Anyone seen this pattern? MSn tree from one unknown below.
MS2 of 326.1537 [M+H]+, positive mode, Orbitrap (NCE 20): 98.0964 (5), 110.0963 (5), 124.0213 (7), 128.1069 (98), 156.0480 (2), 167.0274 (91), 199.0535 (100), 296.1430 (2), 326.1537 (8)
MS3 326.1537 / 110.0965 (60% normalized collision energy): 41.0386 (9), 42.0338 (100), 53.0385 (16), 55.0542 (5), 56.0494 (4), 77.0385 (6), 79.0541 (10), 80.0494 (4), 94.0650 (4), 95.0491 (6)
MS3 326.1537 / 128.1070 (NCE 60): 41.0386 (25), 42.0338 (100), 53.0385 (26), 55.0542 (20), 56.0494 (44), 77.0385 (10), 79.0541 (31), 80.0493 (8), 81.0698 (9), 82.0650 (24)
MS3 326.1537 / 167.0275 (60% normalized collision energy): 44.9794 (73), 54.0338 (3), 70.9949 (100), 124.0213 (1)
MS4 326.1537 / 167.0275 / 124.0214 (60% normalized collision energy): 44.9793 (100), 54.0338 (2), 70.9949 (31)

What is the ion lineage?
C15H24N3O3S+, minus C8H12N2O3S gives C7H12N+
C15H24N3O3S+, minus C8H10N2O2S gives C7H14NO+
C15H24N3O3S+, minus C8H17NO2 gives C7H7N2OS+, minus CHNO gives C6H6NS+
formula: C15H23N3O3S
smiles: COC(C)c1nc(CNC(=O)N2CCC3(CCO3)CC2)cs1
name: N-{[2-(1-methoxyethyl)-1,3-thiazol-4-yl]methyl}-1-oxa-7-azaspiro[3.5]nonane-7-carboxamide
